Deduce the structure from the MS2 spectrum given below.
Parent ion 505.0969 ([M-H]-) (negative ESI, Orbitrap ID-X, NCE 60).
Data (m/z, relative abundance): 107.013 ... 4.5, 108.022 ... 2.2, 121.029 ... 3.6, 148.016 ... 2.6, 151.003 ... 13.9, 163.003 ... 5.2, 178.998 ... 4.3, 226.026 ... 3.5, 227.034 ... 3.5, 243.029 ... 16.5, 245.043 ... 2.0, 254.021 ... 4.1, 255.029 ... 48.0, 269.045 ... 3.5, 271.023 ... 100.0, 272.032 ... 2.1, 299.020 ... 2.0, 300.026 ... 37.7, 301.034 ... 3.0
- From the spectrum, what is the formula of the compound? C23H22O13
- What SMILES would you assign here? CC(=O)OCC1OC(Oc2c(-c3ccc(O)c(O)c3)oc3cc(O)cc(O)c3c2=O)C(O)C(O)C1O
- Source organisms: Morus alba, Consolida oliveriana and 3 more
